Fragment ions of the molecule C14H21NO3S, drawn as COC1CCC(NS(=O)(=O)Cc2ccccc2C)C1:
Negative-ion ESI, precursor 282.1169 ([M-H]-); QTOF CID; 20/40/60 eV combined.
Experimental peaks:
[63.9635,0.06](O2S-) [64.9709,0.02](HO2S-) [147.0357,0.02](C5H9NO2S-) [159.0355,0.02](C6H9NO2S-) [177.0466,0.19](C6H11NO3S-) [178.0539,1.00](C6H12NO3S-) [282.1174,0.54](C14H20NO3S-)
Ion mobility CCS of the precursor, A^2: 167.1
